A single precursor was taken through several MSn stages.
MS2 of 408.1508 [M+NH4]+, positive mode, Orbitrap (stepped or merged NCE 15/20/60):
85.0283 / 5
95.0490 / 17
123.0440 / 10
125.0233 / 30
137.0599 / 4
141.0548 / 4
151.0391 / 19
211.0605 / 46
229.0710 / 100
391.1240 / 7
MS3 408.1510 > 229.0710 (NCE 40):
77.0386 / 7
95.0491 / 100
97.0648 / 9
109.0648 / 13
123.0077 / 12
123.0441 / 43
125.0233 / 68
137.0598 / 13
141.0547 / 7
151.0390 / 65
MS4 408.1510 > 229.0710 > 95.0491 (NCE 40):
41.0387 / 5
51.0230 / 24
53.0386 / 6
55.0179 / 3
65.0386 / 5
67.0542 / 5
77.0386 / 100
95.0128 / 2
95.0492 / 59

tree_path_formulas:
C16H26NO11+ -(C6H13NO5)-> C10H13O6+ -(C4H6O5)-> C6H7O+
- What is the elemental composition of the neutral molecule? C16H22O11
- Is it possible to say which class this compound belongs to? Organic oxygen compounds > Organooxygen compounds
- Structural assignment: O1C=C(C(=O)O)C2CC(=O)OC(C)C2C1OC1OC(CO)C(O)C(O)C1O
- Taxonomic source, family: Oleaceae
